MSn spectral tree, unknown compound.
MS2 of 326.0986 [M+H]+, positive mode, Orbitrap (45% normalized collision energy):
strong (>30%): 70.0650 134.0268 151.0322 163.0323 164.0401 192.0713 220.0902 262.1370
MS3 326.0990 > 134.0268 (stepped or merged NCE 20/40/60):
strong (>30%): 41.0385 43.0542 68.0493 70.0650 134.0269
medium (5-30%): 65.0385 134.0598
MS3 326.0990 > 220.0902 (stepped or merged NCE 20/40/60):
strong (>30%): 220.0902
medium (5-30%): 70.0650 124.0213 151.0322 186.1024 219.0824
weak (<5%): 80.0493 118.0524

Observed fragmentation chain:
C14H20N3O2S2+ -(C10H12N2S)-> C4H8NO2S+
{"formula": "C14H19N3O2S2", "smiles": "CCCn1nccc1-c1csc(S(=O)(=O)N2CCCC2)c1", "name": "1-PROPYL-5-[5-(PYRROLIDINE-1-SULFONYL)THIOPHEN-3-YL]-1H-PYRAZOLE"}
